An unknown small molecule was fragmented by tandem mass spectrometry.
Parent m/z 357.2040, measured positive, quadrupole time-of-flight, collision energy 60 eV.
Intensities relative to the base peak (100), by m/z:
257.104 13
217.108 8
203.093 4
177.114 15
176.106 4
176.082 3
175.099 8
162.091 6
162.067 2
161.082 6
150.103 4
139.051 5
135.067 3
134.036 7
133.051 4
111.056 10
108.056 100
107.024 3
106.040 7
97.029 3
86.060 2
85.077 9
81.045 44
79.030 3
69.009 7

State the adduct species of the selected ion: [M+H]+. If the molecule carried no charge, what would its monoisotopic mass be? 356.1961. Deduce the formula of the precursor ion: C18H25N6O2+. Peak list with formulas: 217.108 C11H13N4O+, 177.114 C9H13N4+, 175.099 C9H11N4+, 111.056 C5H7N2O+, 108.056 C5H6N3+, 106.040 C5H4N3+, 85.077 C4H9N2+, 81.045 C4H5N2+. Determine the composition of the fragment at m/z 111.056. C5H7N2O+. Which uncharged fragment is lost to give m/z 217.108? C7H12N2O. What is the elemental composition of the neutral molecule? C18H24N6O2. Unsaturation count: 10. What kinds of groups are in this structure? amide; pyridine. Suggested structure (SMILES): CCCc1noc(CCCC(=O)Nc2ccc3nnc(C(C)C)n3c2)n1.
